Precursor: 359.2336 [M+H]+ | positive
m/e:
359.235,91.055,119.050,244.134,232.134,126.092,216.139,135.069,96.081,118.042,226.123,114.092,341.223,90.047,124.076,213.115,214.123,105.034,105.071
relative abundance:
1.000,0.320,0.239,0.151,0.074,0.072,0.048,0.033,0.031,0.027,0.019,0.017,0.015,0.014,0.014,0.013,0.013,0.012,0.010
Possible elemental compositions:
C14H30N8OS (0.0 ppm), C13H32ClFN6O2 (+1.1 ppm), C21H30N2O3 (+1.9 ppm), C21H33ClF2 (+6.8 ppm), C18H31F5O (-8.9 ppm); 29 CHNOPSFCl formulas within 10 ppm
Suggest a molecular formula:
C21H30N2O3
Proposed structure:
O=C(c1ccc(CN2CCC(CO)CC2)cc1)N1CCCC2COCC21
MS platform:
Bruker timsTOF Pro 2
Collision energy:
stepped 20/40/60 eV
CCS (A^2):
193.6
